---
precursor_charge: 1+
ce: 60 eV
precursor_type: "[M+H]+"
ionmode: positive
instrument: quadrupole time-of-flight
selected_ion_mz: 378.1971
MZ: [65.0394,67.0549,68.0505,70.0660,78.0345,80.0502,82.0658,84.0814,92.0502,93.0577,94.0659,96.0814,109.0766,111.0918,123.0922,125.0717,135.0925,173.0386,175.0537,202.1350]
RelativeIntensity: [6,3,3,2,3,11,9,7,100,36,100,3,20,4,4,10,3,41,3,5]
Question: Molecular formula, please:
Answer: C18H27N5O2S
Question: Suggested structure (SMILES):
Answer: Cc1nn(C)c(C)c1S(=O)(=O)N1CCC(CN(C)Cc2cccnc2)C1
